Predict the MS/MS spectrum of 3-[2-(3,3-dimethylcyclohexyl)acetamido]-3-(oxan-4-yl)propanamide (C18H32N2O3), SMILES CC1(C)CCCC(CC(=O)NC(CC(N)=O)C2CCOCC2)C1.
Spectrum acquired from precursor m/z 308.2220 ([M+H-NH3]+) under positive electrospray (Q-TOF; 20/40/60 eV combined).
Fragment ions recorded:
{"masses": [77.0390, 91.0546, 93.0703, 97.0652, 114.0919, 139.0759, 156.1024, 308.2223],
 "heights": [17.5, 17.9, 24.8, 42.1, 100.0, 17.8, 36.1, 73.3],
 "annotation": ["C6H5+", "C7H7+", "C7H9+", "C6H9O+", "C6H12NO+", "C8H11O2+", "C8H14NO2+", "C18H30NO3+"]}
CCS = 176.0
